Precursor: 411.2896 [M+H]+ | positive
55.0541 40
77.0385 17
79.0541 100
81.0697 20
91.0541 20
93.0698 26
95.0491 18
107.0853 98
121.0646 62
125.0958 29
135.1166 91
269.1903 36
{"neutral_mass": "410.2821", "formula": "C27H38O3", "fragments": "135.1166 C10H15+; 107.0853 C8H11+; 79.0541 C6H7+", "rdbe": "9", "smiles": "CC12C=CC(=O)C=C1CCC1C2CCC2(C)C(OC(=O)CCC3CCCC3)CCC12", "name": "Boldenone Cypionate", "instrument": "Orbitrap ID-X, MSn scans merged into one pseudo-MS2", "collision_energy": "NCE 20/30/40/60 merged"}
